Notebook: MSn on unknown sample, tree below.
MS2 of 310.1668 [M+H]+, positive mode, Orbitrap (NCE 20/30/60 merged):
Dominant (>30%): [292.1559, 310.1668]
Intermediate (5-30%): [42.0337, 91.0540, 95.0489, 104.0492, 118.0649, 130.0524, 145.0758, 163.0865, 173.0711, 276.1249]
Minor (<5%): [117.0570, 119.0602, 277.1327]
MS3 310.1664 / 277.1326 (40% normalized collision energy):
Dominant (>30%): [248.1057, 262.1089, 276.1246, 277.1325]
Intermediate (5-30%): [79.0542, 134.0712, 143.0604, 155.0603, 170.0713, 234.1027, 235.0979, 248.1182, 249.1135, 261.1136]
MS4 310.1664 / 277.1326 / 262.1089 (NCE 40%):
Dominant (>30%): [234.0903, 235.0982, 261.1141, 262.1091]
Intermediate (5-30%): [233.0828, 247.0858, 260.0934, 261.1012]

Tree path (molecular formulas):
C17H20N5O+, minus CH5O gives C16H15N5+, minus CH3 gives C15H12N5+
Give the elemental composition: C17H19N5O. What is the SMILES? Cc1c(NC(=O)c2cc(C#N)cc(N(C)C)c2)n[nH]c1C1CC1.
